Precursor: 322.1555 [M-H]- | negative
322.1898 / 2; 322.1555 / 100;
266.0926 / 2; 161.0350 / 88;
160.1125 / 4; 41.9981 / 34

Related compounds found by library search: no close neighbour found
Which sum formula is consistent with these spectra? C19H21N3O2
Substructures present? amide; urea; benzene ring
Resolved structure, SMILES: CC1(C)CN(C(=O)Nc2cccc(C(N)=O)c2)C1c1ccccc1
Instrument: Orbitrap ID-X
Energy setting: stepped or merged NCE 20/30/60
